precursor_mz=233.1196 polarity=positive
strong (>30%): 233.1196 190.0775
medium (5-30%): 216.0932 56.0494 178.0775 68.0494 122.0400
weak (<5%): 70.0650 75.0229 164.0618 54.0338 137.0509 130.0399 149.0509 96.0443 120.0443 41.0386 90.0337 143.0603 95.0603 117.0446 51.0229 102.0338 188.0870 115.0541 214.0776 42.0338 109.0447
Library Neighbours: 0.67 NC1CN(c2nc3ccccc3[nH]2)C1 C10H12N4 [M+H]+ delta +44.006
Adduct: [M+H]+
Neutral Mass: 232.1124
Formula: C12H13FN4
Fragments: 216.0932 C12H11FN3+, 190.0775 C10H9FN3+, 178.0775 C9H9FN3+, 164.0618 C8H7FN3+, 75.0229 C6H3+, 70.0650 C4H8N+, 68.0494 C4H6N+, 56.0494 C3H6N+
Rdbe: 8
Smiles: NC1CCc2nnc(-c3ccccc3F)n2C1
Instrument: Orbitrap ID-X, MSn scans merged into one pseudo-MS2
Collision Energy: NCE 20/40/45/60 merged
